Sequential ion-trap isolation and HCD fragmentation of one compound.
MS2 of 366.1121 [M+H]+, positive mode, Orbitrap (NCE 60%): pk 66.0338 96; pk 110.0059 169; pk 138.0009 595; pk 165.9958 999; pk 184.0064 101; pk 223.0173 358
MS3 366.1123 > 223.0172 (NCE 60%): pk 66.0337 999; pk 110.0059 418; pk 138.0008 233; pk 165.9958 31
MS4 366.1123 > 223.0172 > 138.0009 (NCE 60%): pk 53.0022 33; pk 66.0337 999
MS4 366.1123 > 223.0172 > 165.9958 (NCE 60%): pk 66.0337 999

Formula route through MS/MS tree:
C16H20N3O5S+ -(C7H13NO2)-> C9H7N2O3S+ -(C2H3NO)-> C7H4NO2S+
1. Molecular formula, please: C16H19N3O5S
2. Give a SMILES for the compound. COC(=O)C1CCN(C(=O)c2cc3c(=O)n(C)c(=O)n(C)c3s2)CC1
